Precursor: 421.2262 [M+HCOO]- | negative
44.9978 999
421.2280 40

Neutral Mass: 376.2275
Candidate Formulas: C13H29FN10S (-0.4 ppm), C15H32F4N4S (-1.0 ppm), C20H29FN4O2 (+1.4 ppm), C17H33ClF4N2 (+3.1 ppm); 23 CHNOPSFCl formulas within 5 ppm
Formula: C20H29FN4O2
Smiles: O=C(NCCN1CCCCC1)NC1CCN(C(=O)c2ccccc2F)CC1
Instrument: Orbitrap ID-X
Collision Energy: stepped or merged NCE 15/20/60
